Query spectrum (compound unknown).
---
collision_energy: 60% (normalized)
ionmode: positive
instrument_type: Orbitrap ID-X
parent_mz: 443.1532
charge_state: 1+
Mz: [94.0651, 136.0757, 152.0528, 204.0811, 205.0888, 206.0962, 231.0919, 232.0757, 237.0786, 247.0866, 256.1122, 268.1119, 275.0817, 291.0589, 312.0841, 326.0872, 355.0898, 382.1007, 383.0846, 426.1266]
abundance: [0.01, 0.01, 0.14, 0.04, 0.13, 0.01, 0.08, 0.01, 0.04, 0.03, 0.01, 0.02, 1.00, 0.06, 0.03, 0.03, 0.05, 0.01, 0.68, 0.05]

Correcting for [M+H]+, the parent compound comes out at 443.1532 - 1.0073 = 442.1459 Da.
Neutral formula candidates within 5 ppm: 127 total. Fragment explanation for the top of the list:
C15H20F2N10O2S -0.1 ppm, 100%
C17H18N10O5 -0.5 ppm, 99%
C25H22N4O2S -1.0 ppm, 100%
C13H22F3N8O4P +1.2 ppm, 99%
Tie-break: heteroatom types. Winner C25H22N4O2S (-1.0 ppm, RDBE 17); runner-up C15H20F2N10O2S needs more element kinds.
Peak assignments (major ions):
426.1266 C25H20N3O2S+, loss of ammonia (H3N)
383.0846 C23H15N2O2S+, loss of C2H8N2
355.0898 C22H15N2OS+, loss of C3H8N2O
231.0919 C16H11N2+, loss of C9H12N2O2S
205.0888 C15H11N+, loss of C10H12N3O2S
204.0811 C15H10N+, loss of C10H13N3O2S
152.0528 C8H10NS+, loss of C17H13N3O2
The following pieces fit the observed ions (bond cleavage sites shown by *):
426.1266 *C(=O)c1c(NC(=O)c2cc(-c3ccccc3)nc3ccccc23)sc2c1CCN(C)C2
205.0888 *c1cc(-c2ccccc2)nc2ccccc12
204.0811 *c1cc(-c2ccccc2)nc2ccccc12
152.0528 *c1sc2c(c1*)CCN(C)C2
In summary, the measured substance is CN1CCc2c(sc(NC(=O)c3cc(-c4ccccc4)nc4ccccc34)c2C(N)=O)C1, of composition C25H22N4O2S.
